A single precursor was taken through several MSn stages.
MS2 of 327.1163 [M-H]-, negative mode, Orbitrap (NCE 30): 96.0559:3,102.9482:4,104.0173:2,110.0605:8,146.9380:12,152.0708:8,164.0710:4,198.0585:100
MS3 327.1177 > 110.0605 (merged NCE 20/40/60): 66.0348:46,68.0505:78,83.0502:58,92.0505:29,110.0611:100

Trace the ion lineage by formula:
C18H19N2O2S- -(C12H11NOS)-> C6H8NO-
formula	C18H20N2O2S
smiles	c1(C)ccc(CNC(=O)CCSCc2c[nH]c3ccccc23)o1
